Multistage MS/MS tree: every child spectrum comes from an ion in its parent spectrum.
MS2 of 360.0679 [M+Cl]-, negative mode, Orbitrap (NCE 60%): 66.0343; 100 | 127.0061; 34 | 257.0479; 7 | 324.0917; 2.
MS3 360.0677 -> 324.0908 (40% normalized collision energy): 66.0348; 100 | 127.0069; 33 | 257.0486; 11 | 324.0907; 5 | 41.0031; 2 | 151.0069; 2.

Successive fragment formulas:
C18H16Cl2N3O- -(ClH)-> C18H15ClN3O-
Formula: C18H16ClN3O
Name: EiM08-39230
Smiles: O=C(CC(c1ccccc1)n1cccc1)Nc1ccc(Cl)nc1
